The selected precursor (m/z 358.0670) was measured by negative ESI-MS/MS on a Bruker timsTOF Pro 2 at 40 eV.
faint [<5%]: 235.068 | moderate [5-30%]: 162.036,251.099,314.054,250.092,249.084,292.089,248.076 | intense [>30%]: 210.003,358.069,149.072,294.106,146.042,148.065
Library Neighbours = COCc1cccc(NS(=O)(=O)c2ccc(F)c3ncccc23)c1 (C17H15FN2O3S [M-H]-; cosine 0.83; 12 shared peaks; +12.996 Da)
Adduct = [M-H]-
Candidate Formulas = C17H14FN3O3S (+0.8 ppm), C25H10FNO (-1.0 ppm), C25H13NS (-7.2 ppm); 118 CHNOPSFCl formulas within 10 ppm
Formula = C17H14FN3O3S
Precursor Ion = C17H13FN3O3S-
Fragments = 314.054 C16H11FN2O2S-; 210.003 C9H5FNO2S-; 149.072 C8H9N2O-; 146.042 C9H5FN-
Smiles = NC(=O)Cc1ccc(NS(=O)(=O)c2ccc(F)c3ncccc23)cc1
